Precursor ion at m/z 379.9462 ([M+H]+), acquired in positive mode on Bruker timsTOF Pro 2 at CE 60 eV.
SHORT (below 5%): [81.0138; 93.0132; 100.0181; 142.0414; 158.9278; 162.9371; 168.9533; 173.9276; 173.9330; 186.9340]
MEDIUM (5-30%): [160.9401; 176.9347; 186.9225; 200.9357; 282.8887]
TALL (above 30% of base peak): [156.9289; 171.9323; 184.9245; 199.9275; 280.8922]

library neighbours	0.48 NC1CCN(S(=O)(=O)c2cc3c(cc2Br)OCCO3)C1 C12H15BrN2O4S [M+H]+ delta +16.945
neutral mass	378.9386
formula	C9H7BrFN5O4S
fragments	280.8922 C7H3BrFO4S+, 171.9323 C6H2BrF+, 93.0132 C6H2F+
smiles	Cn1nnc(NS(=O)(=O)c2cc(Br)cc(C(=O)O)c2F)n1
